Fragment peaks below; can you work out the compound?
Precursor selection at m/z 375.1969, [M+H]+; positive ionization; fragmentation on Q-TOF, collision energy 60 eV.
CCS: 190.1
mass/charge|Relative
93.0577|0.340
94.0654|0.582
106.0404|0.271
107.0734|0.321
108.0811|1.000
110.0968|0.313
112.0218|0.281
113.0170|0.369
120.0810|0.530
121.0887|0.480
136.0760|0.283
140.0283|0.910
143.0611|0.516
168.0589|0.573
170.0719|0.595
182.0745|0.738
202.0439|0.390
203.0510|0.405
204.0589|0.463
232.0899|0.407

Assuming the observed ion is [M+H]+, M is 375.1969 - 1.0073 = 374.1896 Da.
Entry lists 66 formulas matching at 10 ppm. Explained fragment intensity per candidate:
C15H27FN6O2S -1.1 ppm, 81%
C18H26N6OS +2.0 ppm, 100%
C17H28ClFN4O2 +3.1 ppm, 87%
C16H28FN4O3P +3.5 ppm, 87%
C15H24F2N6O3 +4.9 ppm, 83%
The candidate C18H26N6OS wins on explained fragment intensity; error +2.0 ppm, RDBE 9.
Given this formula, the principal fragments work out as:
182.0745 C8H12N3S+, loss of C10H15N3O
168.0589 C7H10N3S+, loss of C11H17N3O
143.0611 C9H7N2+, loss of C9H20N4OS
140.0283 C5H6N3S+, loss of C13H21N3O
120.0810 C8H10N+, loss of C10H17N5OS
108.0811 C7H10N+, loss of C11H17N5OS
94.0654 C6H8N+, loss of C12H19N5OS
The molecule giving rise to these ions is CCSc1cncc(N2CC3CN(C)CCC3(c3nc(CC)no3)C2)n1 (C18H26N6OS).
